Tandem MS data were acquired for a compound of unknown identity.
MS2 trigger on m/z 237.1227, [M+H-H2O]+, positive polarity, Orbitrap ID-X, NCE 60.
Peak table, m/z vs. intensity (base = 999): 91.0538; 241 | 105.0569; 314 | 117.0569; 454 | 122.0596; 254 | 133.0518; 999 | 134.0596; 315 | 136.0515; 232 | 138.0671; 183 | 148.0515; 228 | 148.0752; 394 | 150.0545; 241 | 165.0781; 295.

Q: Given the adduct [M+H-H2O]+, what is the neutral mass? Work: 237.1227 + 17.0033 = 254.1260 Da.
Only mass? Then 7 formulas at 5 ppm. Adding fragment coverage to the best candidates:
C7H19ClN6O2 +0.7 ppm, 13%
C12H18N2O4 -2.6 ppm, 100%
C12H21ClF2O +4.3 ppm, 0%
C11H21F2O2P +5.0 ppm, 0%
Unlike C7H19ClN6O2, C12H18N2O4 can explain m/z 133.0518, namely as C8H7NO+.
C12H18N2O4 accounts for the largest share of fragment intensity and is selected (-2.6 ppm, RDBE 5).
Formulas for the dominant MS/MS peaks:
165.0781 C9H11NO2+, loss of C3H6NO
150.0545 C8H8NO2+, loss of C4H9NO
148.0752 C9H10NO+, loss of C3H7NO2
134.0596 C8H8NO+, loss of C4H9NO2
133.0518 C8H7NO+, loss of C4H10NO2
117.0569 C8H7N+, loss of C4H10NO3
91.0538 C7H7+, loss of C5H10N2O3; benzyl/tropylium
Final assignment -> midodrine, C12H18N2O4, COc1ccc(OC)c(C(O)CNC(=O)CN)c1
FYI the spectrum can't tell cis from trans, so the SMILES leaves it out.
